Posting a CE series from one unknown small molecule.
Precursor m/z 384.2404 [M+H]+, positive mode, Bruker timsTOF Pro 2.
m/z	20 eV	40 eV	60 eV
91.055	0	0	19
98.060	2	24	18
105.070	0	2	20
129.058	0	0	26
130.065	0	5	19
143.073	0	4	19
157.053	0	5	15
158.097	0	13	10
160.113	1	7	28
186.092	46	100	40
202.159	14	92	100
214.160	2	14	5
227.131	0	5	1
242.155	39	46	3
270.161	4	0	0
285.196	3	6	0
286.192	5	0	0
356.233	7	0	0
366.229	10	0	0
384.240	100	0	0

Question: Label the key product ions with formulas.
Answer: 157.053 C8H5N4+; 98.060 C5H8NO+
Question: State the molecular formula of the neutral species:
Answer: C21H29N5O2
Question: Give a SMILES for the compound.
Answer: CCCc1c(C(=O)NC2CCN(C)C2=O)nnn1-c1ccc(C(C)(C)C)cc1
